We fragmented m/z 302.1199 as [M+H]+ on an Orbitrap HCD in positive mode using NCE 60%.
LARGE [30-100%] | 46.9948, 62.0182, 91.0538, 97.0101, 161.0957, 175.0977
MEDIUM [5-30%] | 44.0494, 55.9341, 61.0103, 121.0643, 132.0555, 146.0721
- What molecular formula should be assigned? C17H19NO2S
- Structural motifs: amide, methoxy, benzene ring, pyrrolidine, thiophene
- Candidate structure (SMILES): COc1ccc(C2CCN(C(=O)Cc3cccs3)C2)cc1
